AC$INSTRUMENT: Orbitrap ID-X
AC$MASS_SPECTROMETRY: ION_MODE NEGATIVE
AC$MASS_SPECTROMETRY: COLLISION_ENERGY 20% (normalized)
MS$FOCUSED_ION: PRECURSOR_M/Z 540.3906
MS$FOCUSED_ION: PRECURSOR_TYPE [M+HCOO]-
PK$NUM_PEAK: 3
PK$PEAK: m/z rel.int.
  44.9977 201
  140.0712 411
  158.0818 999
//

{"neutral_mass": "495.3924", "candidate_formulas": "C29H53NO5 (0.0 ppm), C24H54ClN5O3 (+1.8 ppm), C26H54FNO6 (-2.3 ppm), C30H49N5O (-2.7 ppm), C27H50FN5O2 (-5.0 ppm); 14 CHNOPSFCl formulas within 5 ppm", "formula": "C29H53NO5", "class": "Carboxylic acids and derivatives / Amino acids, peptides, and analogues", "groups": "ester, lactone, long alkyl chain", "smiles": "CCCCCCCCCCCC(CC1OC(=O)C1CCCCCC)OC(=O)C(CC(C)C)NC=O", "name": "orlistat"}
